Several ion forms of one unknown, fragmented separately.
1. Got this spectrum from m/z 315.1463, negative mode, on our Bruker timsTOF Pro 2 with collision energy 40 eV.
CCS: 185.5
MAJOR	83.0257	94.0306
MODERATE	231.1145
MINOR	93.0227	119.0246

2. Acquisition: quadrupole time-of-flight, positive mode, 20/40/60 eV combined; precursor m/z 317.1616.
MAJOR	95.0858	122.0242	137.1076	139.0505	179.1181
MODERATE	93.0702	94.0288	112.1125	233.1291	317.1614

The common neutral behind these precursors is 316.1536 from 315.1463 as [M-H]-, 316.1543 from 317.1616 as [M+H]+.
1. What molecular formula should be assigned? C16H20N4O3
2. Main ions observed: from the [M+H]+ precursor, 179.1181 C10H15N2O+; 139.0505 C6H7N2O2+; 137.1076 C8H13N2+; 122.0242 C6H4NO2+; 95.0858 C7H11+
3. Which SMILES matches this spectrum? Cc1nc(C2(NC(=O)c3ccc(O)nc3)CCCCCC2)no1
